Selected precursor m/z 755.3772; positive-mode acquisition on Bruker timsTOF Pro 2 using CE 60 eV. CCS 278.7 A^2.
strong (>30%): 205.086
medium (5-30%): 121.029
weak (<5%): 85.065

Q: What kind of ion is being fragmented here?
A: [2M+H]+
Q: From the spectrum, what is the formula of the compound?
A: C20H27NO6
Q: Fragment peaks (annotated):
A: 205.086 C12H13O3+; 121.029 C7H5O2+; 85.065 C5H9O+
Q: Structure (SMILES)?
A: O=C(O)CCN(C(=O)c1ccc(OCC2CCCO2)cc1)C1CCOCC1
Q: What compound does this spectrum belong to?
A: 3-[N-(oxan-4-yl)-1-{4-[(oxolan-2-yl)methoxy]phenyl}formamido]propanoic acid
